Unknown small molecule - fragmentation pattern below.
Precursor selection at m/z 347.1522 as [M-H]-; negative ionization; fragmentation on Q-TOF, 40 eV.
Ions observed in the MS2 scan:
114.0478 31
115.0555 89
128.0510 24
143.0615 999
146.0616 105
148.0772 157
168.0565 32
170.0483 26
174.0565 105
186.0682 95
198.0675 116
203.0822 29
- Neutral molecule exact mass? 348.1586
- Which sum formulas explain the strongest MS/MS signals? 198.0675 C11H8N3O-, 148.0772 C9H10NO-, 143.0615 C9H7N2-
- Precursor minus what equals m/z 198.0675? C9H11NO
- Which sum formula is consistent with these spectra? C20H20N4O2
- Functional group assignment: amide, benzene ring, pyrazole
- Name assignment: N-{2-[3-(methylcarbamoyl)phenyl]ethyl}-3-phenyl-1H-pyrazole-4-carboxamide
- SMILES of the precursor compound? CNC(=O)c1cccc(CCNC(=O)c2c[nH]nc2-c2ccccc2)c1
